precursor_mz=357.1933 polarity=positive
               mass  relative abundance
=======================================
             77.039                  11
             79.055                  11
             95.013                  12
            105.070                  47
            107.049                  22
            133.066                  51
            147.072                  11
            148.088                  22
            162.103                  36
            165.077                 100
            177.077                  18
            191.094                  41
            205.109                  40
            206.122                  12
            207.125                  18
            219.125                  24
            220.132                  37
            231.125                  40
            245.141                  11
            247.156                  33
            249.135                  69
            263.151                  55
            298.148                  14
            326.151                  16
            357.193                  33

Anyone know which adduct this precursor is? [M+H]+. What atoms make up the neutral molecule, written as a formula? C19H24N4O3. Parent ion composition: C19H25N4O3+. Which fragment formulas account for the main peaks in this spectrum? 263.151 C13H19N4O2+; 249.135 C12H17N4O2+; 165.077 C7H9N4O+; 133.066 C9H9O+; 105.070 C8H9+. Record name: 6-[2,2-dimethyl-6-(phenoxymethyl)morpholin-4-yl]-N-methylpyridazine-3-carboxamide. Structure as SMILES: CNC(=O)c1ccc(N2CC(COc3ccccc3)OC(C)(C)C2)nn1. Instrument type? Bruker timsTOF Pro 2. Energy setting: 40 eV. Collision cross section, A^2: 186.8.
